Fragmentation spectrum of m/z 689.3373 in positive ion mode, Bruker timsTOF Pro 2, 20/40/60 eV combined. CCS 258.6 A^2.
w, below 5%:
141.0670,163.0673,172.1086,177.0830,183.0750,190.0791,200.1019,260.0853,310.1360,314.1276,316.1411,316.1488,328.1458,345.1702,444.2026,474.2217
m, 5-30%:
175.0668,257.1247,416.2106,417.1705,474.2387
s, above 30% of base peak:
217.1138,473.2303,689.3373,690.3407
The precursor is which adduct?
[2M+H]+
What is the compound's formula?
C18H21FN4O2
Give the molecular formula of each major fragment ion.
328.1458 C18H19FN3O2+; 217.1138 C13H14FN2+; 175.0668 C10H8FN2+
What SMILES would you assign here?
CC1(C)CN(C(=O)C2(O)CNC2)C1c1nccn1-c1cccc(F)c1
Can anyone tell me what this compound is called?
3-{2-[1-(3-fluorophenyl)-1H-imidazol-2-yl]-3,3-dimethylazetidine-1-carbonyl}azetidin-3-ol
